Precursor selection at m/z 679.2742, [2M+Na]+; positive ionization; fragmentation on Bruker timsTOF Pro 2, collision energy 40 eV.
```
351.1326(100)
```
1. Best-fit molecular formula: C18H20N2O4
